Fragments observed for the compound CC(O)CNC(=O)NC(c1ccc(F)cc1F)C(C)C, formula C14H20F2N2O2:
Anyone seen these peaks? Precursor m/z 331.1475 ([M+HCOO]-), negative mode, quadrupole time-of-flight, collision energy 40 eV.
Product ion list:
93.0138 21
99.0550 66
113.0202 100
207.0953 8
CCS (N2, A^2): 185.3
